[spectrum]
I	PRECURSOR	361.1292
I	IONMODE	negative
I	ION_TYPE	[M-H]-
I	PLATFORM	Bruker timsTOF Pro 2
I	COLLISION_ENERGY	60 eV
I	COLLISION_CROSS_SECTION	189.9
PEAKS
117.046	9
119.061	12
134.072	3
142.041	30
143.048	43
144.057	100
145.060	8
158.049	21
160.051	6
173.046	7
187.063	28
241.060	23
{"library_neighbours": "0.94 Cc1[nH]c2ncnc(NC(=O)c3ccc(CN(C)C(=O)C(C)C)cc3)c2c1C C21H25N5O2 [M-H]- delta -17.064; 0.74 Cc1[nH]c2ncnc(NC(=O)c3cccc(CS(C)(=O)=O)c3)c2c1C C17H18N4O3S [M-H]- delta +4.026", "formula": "C18H17F3N4O", "smiles": "c1(C)[nH]c2ncnc(NC(=O)c3ccc(CCC(F)(F)F)cc3)c2c1C", "name": "N-{5,6-dimethyl-7H-pyrrolo[2,3-d]pyrimidin-4-yl}-4-(3,3,3-trifluoropropyl)benzamide"}
